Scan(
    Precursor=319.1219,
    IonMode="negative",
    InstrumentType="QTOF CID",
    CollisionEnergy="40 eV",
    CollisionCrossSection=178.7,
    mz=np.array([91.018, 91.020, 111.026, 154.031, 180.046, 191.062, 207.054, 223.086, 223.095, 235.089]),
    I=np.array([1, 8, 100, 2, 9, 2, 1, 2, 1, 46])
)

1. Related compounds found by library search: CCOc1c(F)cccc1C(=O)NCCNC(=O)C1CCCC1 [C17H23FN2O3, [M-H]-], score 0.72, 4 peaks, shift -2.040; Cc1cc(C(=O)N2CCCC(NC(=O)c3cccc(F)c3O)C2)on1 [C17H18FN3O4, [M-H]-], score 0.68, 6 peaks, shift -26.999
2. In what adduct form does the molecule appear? [M-H]-
3. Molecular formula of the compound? C15H17FN4O3
4. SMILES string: N1(Cc2nc(C)no2)CCN(C(=O)c2c(O)cccc2F)CC1
